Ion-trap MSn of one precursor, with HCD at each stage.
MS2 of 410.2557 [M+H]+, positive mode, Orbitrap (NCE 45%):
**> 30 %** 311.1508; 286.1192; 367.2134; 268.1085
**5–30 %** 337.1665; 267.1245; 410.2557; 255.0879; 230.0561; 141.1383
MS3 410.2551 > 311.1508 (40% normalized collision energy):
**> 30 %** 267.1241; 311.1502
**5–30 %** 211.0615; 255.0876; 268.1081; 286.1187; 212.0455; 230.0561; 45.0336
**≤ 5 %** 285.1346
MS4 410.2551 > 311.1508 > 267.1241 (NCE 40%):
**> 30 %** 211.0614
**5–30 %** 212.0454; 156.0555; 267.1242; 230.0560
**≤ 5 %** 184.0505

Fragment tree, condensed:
C23H32N5O2+ -(C6H13N)-> C17H19N4O2+ -(C2H4O)-> C15H15N4O+
{"formula": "C23H31N5O2", "smiles": "CC(C)CN1CCN(C(=O)c2cc3c(=O)n(CC(C)C)c4ccccc4n3n2)CC1", "name": "5-(2-METHYLPROPYL)-2-[4-(2-METHYLPROPYL)PIPERAZINE-1-CARBONYL]-4H,5H-PYRAZOLO[1,5-A]QUINOXALIN-4-ONE"}
